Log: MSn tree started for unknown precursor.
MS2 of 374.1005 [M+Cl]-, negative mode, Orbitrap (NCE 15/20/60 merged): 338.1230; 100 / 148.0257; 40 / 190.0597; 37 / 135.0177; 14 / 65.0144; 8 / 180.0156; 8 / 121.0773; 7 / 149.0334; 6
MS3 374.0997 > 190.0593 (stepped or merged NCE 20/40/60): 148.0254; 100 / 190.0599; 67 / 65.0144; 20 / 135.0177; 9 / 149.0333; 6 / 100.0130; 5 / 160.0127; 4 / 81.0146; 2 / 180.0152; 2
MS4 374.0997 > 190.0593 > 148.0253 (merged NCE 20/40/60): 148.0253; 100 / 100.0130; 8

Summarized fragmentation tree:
C15H16ClF3N5O- -(C8H9ClN2O)-> C7H7F3N3- -(C2H4N)-> C5H3F3N2-
{"formula": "C15H16F3N5O", "smiles": "C1CN(C(=O)Nc2cc(C)nc(C)c2)Cc2cc(C(F)(F)F)nn21"}
